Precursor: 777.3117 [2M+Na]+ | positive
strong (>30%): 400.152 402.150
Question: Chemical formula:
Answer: C18H24ClN5O2
Question: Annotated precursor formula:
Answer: C36H48Cl2N10NaO4+
Question: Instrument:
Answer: Bruker timsTOF Pro 2
Question: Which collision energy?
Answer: stepped 20/40/60 eV
Question: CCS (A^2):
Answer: 266.1
